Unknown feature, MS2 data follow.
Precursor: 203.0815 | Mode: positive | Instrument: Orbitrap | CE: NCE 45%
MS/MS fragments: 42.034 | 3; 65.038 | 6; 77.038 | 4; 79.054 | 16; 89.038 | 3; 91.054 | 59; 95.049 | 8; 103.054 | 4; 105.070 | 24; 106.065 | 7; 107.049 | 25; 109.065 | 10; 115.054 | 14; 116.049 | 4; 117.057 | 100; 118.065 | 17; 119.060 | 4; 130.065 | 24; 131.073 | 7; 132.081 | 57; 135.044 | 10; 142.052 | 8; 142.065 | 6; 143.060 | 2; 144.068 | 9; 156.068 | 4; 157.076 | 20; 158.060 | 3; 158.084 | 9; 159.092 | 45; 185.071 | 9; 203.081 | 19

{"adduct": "[M+H]+", "neutral_mass": "202.0742", "precursor_ion": "C11H11N2O2+", "formula": "C11H10N2O2", "smiles": "Cc1cc(C(=O)O)ccc1-n1cccn1"}
